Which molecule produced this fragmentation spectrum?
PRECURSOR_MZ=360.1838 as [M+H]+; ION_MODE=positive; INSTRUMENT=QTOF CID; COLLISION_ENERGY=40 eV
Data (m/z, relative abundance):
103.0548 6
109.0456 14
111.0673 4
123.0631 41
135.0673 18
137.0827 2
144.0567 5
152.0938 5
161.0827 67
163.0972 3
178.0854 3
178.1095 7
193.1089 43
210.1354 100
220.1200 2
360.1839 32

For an [M+H]+ ion, the uncharged species has mass 360.1838 - 1.0073 = 359.1765 Da.
We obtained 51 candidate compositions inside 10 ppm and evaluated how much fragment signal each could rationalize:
C15H23F2N5O3 -1.0 ppm, 99%
C18H22FN5O2 +2.1 ppm, 100%
C13H23ClFN9 +4.5 ppm, 99%
Explained-intensity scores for C18H22FN5O2 and C15H23F2N5O3 are indistinguishable; the molecular formula is C18H22FN5O2 (+2.1 ppm, RDBE 10).
Which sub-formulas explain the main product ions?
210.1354 C9H16N5O+, loss of C9H7FO
193.1089 C9H13N4O+, loss of C9H10FNO
161.0827 C8H9N4+, loss of C10H14FNO2
123.0631 C8H8F+, loss of C10H15N5O2
109.0456 C7H6F+, loss of C11H17N5O2; fluorobenzyl
Spectrum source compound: COC1CN(c2ccnc(N)n2)CC1NC(=O)CCc1ccccc1F, C18H22FN5O2.
